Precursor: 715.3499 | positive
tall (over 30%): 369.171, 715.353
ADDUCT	[2M+Na]+
FORMULA	C18H23FN4O2
PRECURSOR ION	C36H46F2N8NaO4+
INSTRUMENT	Bruker timsTOF Pro 2
COLLISION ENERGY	20 eV
CCS	288.4
